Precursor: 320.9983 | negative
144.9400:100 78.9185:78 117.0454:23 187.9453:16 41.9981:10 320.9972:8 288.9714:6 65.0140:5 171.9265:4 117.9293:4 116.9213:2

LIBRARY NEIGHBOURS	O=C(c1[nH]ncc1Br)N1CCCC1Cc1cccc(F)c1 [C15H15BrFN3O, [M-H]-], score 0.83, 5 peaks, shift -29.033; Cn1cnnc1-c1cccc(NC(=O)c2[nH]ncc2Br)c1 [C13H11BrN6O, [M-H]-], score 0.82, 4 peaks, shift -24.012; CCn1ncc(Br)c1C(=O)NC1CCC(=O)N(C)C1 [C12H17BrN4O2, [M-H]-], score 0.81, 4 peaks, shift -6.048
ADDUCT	[M-H]-
FORMULA	C12H11BrN4O2
FRAGMENTS	187.9453 C4H3BrN3O-; 144.9400 C3H2BrN2-; 117.0454 C7H5N2-; 78.9185 Br-; 41.9981 CNO-
RDBE	9
SMILES	COc1ccccc1C=NNC(=O)c1[nH]ncc1Br
INSTRUMENT	Orbitrap ID-X, MSn scans merged into one pseudo-MS2
COLLISION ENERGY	NCE 20/30/40/60 merged
